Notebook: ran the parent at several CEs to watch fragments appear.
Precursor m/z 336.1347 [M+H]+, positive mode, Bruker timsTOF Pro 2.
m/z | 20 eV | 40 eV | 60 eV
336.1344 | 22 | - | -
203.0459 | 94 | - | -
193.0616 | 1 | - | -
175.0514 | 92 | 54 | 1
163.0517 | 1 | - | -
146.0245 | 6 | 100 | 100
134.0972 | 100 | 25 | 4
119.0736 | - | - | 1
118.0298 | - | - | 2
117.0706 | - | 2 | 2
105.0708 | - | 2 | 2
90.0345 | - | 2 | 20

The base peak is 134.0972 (C9H12N+) when the collision energy is low and 146.0245 (C8H4NO2+) when it is high.
{"fragments": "203.0459 C10H7N2O3+; 175.0514 C9H7N2O2+; 146.0245 C8H4NO2+; 134.0972 C9H12N+", "formula": "C19H17N3O3", "smiles": "c1(=O)[nH]c2ccccc2c(=O)n1CC(=O)N1CCc2ccccc2C1", "name": "3-[2-oxo-2-(1,2,3,4-tetrahydroisoquinolin-2-yl)ethyl]-1,2,3,4-tetrahydroquinazoline-2,4-dione"}
